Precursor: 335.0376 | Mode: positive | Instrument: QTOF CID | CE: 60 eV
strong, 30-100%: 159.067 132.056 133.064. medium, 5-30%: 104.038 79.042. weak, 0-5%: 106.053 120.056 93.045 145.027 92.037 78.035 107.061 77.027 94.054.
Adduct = [M+H]+
Formula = C14H11ClN4O2S
Smiles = c1(-n2cccn2)ccncc1NS(=O)(=O)c1ccccc1Cl
